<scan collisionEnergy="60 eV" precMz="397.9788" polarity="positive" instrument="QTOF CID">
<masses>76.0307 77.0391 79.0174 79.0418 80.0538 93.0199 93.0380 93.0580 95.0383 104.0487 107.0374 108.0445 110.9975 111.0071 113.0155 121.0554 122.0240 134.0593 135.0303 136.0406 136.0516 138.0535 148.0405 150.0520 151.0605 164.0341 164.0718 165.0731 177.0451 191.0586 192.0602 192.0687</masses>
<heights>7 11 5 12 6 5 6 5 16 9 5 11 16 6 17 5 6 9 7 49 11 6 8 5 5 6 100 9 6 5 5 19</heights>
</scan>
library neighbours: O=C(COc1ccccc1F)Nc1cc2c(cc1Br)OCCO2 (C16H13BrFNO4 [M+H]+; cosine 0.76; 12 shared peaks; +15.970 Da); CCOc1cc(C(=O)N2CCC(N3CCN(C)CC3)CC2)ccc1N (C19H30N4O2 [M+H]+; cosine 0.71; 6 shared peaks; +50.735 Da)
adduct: [M+H]+
neutral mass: 396.9716
formula: C16H13BrClNO4
fragments: 191.0586 C10H9NO3+, 164.0718 C9H10NO2+, 148.0405 C8H6NO2+, 134.0593 C8H8NO+, 113.0155 C6H6Cl+, 104.0487 C7H6N+, 77.0391 C6H5+, 76.0307 C6H4+
diagnostic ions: 77.0391 = phenyl
smiles: O=C(COc1ccc(Cl)cc1)Nc1cc2c(cc1Br)OCCO2
